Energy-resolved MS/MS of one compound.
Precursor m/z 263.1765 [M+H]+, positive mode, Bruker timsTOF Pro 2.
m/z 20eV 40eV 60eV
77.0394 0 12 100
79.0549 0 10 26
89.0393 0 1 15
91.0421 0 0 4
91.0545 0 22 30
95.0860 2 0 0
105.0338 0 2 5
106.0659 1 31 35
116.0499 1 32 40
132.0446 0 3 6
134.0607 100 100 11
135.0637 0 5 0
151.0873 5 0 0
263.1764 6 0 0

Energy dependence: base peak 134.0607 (C8H8NO+) at low CE -> 77.0394 (C6H5+) at high CE.
For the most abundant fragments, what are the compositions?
134.0607 C8H8NO+, 116.0499 C8H6N+, 106.0659 C7H8N+, 91.0545 C7H7+, 89.0393 C7H5+, 79.0549 C6H7+, 77.0394 C6H5+
Empirical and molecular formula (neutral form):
C15H22N2O2
Structure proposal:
CNc1ccccc1C(=O)NC1CCOC(C)(C)C1
